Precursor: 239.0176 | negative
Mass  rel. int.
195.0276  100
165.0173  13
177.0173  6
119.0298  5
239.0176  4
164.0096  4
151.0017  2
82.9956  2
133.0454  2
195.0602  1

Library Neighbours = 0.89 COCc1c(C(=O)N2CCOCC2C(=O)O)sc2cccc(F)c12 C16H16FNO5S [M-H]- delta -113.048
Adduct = [M-H]-
Formula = C11H9FO3S
Fragments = 195.0276 C10H8FOS-, 177.0173 C10H6FS-, 165.0173 C9H6FS-
Smiles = COCc1c(C(=O)O)sc2cccc(F)c12
Name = 4-fluoro-3-(methoxymethyl)-1-benzothiophene-2-carboxylic acid
Instrument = Orbitrap ID-X
Collision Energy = stepped or merged NCE 15/20/60
